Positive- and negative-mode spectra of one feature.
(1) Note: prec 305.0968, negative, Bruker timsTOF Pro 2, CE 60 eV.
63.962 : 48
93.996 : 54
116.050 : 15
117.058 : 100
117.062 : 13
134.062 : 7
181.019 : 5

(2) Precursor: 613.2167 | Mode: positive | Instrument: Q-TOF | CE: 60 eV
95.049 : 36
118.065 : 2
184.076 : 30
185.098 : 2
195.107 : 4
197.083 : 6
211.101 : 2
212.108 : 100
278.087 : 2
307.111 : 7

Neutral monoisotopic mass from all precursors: 306.1041 from 305.0968 as [M-H]-; 306.1047 from 613.2167 as [2M+H]+.
- Formula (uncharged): C15H18N2O3S
- Assign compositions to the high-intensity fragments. from the [2M+H]+ precursor, 307.111 C15H19N2O3S+, 212.108 C14H14NO+, 184.076 C12H10NO+, 95.049 C6H7O+
- Which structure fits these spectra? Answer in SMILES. CNS(=O)(=O)c1ccc2c(c1)N(C(=O)C1=CCCC1)CC2
- Identify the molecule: 1-(cyclopent-1-ene-1-carbonyl)-N-methyl-2,3-dihydro-1H-indole-6-sulfonamide
